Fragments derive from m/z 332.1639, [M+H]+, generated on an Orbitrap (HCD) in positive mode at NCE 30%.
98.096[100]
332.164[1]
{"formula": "C15H21N7S", "fragments": "98.096 C6H12N+", "smiles": "c12nnc(CN3CCCCC3)n1nc(-c1cc(C(C)C)[nH]n1)s2"}
